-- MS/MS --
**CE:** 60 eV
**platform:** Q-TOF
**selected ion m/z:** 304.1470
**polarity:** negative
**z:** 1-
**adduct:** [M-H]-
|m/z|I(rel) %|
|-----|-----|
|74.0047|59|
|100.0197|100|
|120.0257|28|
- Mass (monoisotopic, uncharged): 305.1540
- Neutral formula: C16H20FN3O2
- Fragment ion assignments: 120.0257 C7H3FN-; 100.0197 C7H2N-
- Translate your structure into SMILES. CC(C)(CN1CCOCC1)NC(=O)c1ccc(F)c(C#N)c1
